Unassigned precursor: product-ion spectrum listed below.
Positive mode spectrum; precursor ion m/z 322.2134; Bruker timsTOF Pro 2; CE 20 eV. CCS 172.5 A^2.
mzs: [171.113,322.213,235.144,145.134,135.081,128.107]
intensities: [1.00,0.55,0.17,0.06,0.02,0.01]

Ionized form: [M+H]+. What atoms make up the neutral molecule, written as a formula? C17H27N3O3. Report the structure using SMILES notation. COCc1ccc(CNC(=O)NCCCN2CCOCC2)cc1.
